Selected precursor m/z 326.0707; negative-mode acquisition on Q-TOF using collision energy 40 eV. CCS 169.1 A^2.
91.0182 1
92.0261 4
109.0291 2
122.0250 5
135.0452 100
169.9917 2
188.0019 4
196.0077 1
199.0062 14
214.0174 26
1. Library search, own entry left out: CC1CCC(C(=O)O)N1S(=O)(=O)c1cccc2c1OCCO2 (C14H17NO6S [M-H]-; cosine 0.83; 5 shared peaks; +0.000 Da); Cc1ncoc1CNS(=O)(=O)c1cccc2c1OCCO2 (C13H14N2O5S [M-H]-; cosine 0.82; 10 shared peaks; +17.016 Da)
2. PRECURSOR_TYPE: [M-H]-
3. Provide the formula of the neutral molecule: C14H17NO6S
4. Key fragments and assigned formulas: 214.0174 C8H8NO4S-, 199.0062 C8H7O4S-, 188.0019 C6H6NO4S-, 135.0452 C8H7O2-, 92.0261 C6H4O-
5. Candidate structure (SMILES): O=C(O)C(CC1CC1)NS(=O)(=O)c1cccc2c1OCCO2
